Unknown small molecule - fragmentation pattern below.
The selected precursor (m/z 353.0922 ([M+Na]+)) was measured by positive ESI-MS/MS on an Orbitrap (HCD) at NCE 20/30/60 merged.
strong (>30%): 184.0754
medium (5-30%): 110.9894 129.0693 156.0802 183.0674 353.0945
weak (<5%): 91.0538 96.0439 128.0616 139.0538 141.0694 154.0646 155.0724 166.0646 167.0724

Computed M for [M+Na]+: 353.0922 - 22.9892 = 330.1030
Candidates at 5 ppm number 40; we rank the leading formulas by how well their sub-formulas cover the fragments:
C11H19N6O2PS +0.6 ppm, 100%
C10H15FN8O2S +2.1 ppm, 100%
C17H18N2O3S -2.5 ppm, 100%
C8H20FN6O3PS -2.9 ppm, 100%
C15H17F3N2OS +4.9 ppm, 98%
Fragment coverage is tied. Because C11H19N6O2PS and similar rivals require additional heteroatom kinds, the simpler C17H18N2O3S is chosen (-2.5 ppm; RDBE 10).
Candidate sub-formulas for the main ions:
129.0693 C10H9+, loss of C7H9N2NaO3S
128.0616 C10H8+, loss of C7H10N2NaO3S
Fragmentation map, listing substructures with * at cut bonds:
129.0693 *c1ccc2cc(*)ccc2c1
128.0616 *c1ccc2cc(*)ccc2c1
With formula C17H18N2O3S, the structure that explains the spectrum is CCCCOc1ccc2cc(S(=O)(=O)n3cccn3)ccc2c1.
